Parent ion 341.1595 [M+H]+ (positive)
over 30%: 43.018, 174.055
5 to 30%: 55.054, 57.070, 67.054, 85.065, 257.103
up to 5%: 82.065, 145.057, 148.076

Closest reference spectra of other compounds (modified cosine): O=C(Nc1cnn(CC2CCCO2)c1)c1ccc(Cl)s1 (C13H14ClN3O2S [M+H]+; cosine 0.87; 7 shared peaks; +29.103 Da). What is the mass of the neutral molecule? 340.1535. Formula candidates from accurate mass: C13H29ClN4S2 (0.0 ppm), C13H21ClN8O (-1.4 ppm), C11H25N4O6P (+3.1 ppm), C10H21F5N4O3 (-3.4 ppm), C18H20N4O3 (-3.9 ppm); 29 CHNOPSFCl formulas within 5 ppm. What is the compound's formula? C18H20N4O3. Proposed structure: c1cc(C(=O)Nc2cnn(CC3CCCO3)c2)cc2c1NC(=O)CC2. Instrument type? Orbitrap ID-X. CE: NCE 45.
